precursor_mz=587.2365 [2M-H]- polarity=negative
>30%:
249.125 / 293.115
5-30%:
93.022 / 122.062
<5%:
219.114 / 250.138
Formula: C14H18N2O5
Fragments: 293.115 C14H17N2O5-; 249.125 C13H17N2O3-; 122.062 C7H8NO-
Smiles: CCOc1cc(C(=O)NC2(C(=O)O)CCOCC2)ccn1
Instrument: Bruker timsTOF Pro 2
Collision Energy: stepped 20/40/60 eV
Ccs: 239.6
